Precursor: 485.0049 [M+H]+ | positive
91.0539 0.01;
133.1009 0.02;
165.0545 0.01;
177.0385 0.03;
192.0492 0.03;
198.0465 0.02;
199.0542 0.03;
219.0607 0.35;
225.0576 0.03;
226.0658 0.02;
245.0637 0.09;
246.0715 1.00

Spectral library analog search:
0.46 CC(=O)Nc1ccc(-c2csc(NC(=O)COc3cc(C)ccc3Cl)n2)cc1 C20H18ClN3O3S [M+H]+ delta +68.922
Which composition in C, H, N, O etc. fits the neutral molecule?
C19H12Cl2F2N4O3S
State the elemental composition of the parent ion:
C19H13Cl2F2N4O3S+
Fragment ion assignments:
245.0637 C12H7F2N4+
Annotated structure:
Nc1ncc(C#Cc2c(F)ccc(NS(=O)(=O)c3cc(Cl)cc(CO)c3Cl)c2F)cn1
Identify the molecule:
GCN2-IN-6
MS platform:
Orbitrap ID-X
CE:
NCE 60
